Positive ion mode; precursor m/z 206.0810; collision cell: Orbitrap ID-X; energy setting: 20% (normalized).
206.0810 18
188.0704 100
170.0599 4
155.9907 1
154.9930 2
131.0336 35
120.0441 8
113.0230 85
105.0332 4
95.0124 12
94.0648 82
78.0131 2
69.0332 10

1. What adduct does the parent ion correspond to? [M+H]+
2. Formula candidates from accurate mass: C9H13F2NS (+0.2 ppm), C11H11NO3 (-0.8 ppm), C6H12ClN5O (+3.3 ppm), C5H12N5O2P (+4.2 ppm)
3. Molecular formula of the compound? C11H11NO3
4. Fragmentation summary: 188.0704 C11H10NO2+, 113.0230 C5H5O3+, 95.0124 C5H3O2+, 94.0648 C6H8N+, 69.0332 C4H5O+
5. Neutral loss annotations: H2O (water) to 188.0704
6. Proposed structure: C(=O)(O)C1(C(=O)Nc2ccccc2)CC1
